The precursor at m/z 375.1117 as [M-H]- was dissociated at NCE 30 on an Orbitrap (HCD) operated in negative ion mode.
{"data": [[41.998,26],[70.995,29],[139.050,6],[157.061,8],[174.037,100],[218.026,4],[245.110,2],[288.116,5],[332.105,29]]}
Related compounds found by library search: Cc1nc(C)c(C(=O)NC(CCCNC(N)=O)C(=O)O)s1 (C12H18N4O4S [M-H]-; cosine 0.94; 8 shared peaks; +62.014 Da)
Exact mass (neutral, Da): 376.1205
Candidate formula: C17H20N4O4S
What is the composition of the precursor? C17H19N4O4S-
Are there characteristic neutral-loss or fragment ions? 41.998 = cyanate
Rings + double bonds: 10
Which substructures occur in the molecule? carboxylic acid; amide; urea; benzene ring; thiazole
Structural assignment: Cc1nc(-c2ccccc2)sc1C(=O)NC(CCCNC(N)=O)C(=O)O
Identified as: EiM08-03954
